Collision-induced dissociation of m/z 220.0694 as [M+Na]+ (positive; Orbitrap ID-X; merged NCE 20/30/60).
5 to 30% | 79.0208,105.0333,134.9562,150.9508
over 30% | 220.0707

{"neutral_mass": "197.0800", "candidate_formulas": "C8H11N3O3 (+0.7 ppm), C6H13F2N3S (+1.8 ppm)", "formula": "C8H11N3O3", "rdbe": "5", "smiles": "O=C(O)Cn1nc2n(c1=O)CCCC2", "name": "2-{3-oxo-2H,3H,5H,6H,7H,8H-[1,2,4]triazolo[4,3-a]pyridin-2-yl}acetic acid"}
